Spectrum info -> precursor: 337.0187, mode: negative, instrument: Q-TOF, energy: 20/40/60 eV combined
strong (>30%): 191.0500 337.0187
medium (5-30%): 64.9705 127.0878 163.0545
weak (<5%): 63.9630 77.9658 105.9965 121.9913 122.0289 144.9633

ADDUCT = [M-H]-
FORMULA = C12H16Cl2N2O3S
FRAGMENTS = 191.0500 C6H11N2O3S-, 163.0545 C5H11N2O2S-, 127.0878 C6H11N2O-, 105.9965 C2H4NO2S-, 64.9705 HO2S-, 63.9630 O2S-
SMILES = CC(C)NC(=O)C(C)NS(=O)(=O)c1c(Cl)cccc1Cl
